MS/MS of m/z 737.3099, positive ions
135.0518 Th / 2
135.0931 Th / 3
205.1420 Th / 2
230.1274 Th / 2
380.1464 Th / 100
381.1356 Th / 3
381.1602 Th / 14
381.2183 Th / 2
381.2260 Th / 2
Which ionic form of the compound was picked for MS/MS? [2M+Na]+. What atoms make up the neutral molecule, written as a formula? C18H20FN5O2. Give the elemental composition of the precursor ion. C36H40F2N10NaO4+. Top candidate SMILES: Cn1nccc1C1OCCCC1CNC(=O)c1cc(F)cc2[nH]cnc12. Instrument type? Bruker timsTOF Pro 2. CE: stepped 20/40/60 eV.
